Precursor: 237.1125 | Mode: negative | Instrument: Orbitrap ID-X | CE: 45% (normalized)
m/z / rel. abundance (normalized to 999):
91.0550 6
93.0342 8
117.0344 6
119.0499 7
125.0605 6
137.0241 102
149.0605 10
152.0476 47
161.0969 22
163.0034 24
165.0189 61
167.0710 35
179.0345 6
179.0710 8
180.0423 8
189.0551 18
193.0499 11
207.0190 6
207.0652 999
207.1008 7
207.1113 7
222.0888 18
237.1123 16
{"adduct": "[M-H]-", "formula": "C13H18O4", "smiles": "CCCC(=O)c1c(OC)cc(O)c(CC)c1O", "name": "Deoxyphomalone", "reported_from": "Leptosphaeria etheridgei"}
